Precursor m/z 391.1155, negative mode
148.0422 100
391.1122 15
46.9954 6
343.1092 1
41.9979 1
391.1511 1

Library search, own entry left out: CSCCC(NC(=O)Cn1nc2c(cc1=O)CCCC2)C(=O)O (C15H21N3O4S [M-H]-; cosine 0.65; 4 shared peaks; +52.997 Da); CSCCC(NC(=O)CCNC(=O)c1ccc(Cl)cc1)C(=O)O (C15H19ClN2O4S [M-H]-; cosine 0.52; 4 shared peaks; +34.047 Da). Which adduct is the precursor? [M-H]-. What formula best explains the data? C19H24N2O3S2. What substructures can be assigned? carboxylic acid, amide, thioether, benzene ring, thiazole. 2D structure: C(=O)(O)C(CCSC)NC(=O)Cc1csc(-c2ccc(C(C)C)cc2)n1. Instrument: Orbitrap ID-X. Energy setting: NCE 20%.
